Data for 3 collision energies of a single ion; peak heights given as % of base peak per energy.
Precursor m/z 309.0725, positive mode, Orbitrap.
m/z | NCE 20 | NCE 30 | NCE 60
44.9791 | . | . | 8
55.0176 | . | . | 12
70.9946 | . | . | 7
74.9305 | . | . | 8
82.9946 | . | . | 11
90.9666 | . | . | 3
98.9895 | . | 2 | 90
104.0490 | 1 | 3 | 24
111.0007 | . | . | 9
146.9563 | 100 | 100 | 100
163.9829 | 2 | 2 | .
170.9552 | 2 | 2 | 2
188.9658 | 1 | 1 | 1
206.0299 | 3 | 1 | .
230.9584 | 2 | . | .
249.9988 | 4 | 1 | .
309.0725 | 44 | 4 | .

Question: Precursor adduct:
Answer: [M+H]+
Question: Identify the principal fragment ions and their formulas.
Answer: 146.9563 C4H3O2S2+; 104.0490 C7H6N+; 82.9946 C4H3S+
Question: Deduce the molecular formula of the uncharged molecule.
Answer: C14H16N2O2S2
Question: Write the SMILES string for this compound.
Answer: CCCN=C(NS(=O)(=O)c1cccs1)c1ccccc1
